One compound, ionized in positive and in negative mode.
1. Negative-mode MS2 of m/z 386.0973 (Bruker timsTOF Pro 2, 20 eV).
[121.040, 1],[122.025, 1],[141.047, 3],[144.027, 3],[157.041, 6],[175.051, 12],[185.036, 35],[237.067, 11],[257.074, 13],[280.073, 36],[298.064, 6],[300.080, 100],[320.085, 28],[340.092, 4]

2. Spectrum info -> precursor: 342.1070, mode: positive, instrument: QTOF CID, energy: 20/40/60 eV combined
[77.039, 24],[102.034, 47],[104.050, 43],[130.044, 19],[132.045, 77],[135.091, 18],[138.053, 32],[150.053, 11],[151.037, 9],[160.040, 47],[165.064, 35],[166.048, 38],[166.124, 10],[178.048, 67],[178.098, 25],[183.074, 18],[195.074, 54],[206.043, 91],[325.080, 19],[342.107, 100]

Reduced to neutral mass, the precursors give 341.0991 from 386.0973 as [M+HCOO]-, 341.0997 from 342.1070 as [M+H]+.
Q: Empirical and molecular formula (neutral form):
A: C15H14F3N3O3
Q: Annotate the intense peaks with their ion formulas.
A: from the [M+HCOO]- precursor, 320.085 C15H12F2N3O3-; 300.080 C15H11FN3O3-; 237.067 C14H9N2O2-; 185.036 C10H5N2O2-; 175.051 C9H7N2O2-
Q: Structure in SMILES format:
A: c1cccc(OCC(=O)N2CC(C(N)=O)C(C(F)(F)F)C2)c1C#N
